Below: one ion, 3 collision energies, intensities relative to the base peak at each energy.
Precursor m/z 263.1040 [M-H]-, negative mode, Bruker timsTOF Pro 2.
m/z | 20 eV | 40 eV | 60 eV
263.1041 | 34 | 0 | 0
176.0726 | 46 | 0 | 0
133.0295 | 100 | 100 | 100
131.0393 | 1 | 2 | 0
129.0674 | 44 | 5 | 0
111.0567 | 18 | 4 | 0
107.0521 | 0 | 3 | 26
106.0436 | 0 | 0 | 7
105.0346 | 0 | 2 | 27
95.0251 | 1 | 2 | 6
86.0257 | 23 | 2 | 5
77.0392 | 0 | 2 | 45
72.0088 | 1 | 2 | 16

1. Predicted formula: C13H16N2O4
2. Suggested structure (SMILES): NC(=O)C1CN(C(=O)Cc2ccccc2O)CCO1
